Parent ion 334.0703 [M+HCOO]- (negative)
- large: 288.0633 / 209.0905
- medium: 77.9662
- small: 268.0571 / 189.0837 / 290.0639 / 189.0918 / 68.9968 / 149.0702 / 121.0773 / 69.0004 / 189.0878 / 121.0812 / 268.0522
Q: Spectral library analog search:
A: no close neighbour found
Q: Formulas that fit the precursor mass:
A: C9H18F2NO3PS (+2.7 ppm), C8H14F3N3O3S (+4.5 ppm), C10H15ClF3NO3 (+9.8 ppm); 44 CHNOPSFCl formulas within 10 ppm
Q: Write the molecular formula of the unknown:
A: C8H14F3N3O3S
Q: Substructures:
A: amide; sulfonamide; piperidine; trifluoromethyl
Q: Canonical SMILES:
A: NS(=O)(=O)N1CCC(C(=O)NCC(F)(F)F)CC1
Q: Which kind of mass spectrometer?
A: Bruker timsTOF Pro 2
Q: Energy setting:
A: 20/40/60 eV combined
Q: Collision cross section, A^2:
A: 162.4
